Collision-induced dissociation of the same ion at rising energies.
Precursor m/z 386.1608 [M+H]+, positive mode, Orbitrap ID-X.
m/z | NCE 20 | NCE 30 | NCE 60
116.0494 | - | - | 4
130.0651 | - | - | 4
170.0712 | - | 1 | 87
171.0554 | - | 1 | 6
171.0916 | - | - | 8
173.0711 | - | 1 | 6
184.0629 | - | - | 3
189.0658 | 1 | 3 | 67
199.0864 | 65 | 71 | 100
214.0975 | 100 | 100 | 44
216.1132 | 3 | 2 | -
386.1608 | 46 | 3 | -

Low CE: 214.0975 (C12H12N3O+) most intense. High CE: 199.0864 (C12H11N2O+) most intense.
formula: C22H19N5O2
smiles: O=C(NCCn1nc(-c2ccccc2)ccc1=O)c1cc(-c2ccccc2)n[nH]1
